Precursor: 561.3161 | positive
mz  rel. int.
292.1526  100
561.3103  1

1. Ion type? [2M+Na]+
2. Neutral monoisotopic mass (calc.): 269.1627
3. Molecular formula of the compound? C14H23NO4
4. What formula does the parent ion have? C28H46N2NaO8+
5. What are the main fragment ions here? 292.1526 C14H23NNaO4+
6. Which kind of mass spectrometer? Bruker timsTOF Pro 2
7. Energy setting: 20 eV
8. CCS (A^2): 223.4
